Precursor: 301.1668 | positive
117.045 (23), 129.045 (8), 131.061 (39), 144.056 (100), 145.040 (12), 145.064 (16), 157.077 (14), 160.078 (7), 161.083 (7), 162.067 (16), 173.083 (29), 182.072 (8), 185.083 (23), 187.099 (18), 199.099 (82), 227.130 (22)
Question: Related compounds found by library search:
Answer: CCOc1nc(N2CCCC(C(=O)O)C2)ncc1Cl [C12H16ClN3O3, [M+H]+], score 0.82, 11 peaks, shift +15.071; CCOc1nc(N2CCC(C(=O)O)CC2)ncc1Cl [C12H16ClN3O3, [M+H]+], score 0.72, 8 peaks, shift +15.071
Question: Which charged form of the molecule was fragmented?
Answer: [M+H]+
Question: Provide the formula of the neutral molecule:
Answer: C16H20N4O2
Question: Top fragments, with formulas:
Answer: 199.099 C11H11N4+; 185.083 C10H9N4+; 173.083 C9H9N4+; 144.056 C8H6N3+; 131.061 C8H7N2+
Question: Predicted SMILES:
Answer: C1(C(=O)OCC)CCCN(c2nc(N)c3ccccc3n2)C1
Question: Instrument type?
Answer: Bruker timsTOF Pro 2
Question: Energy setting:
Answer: 60 eV
Question: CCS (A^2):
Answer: 169.0
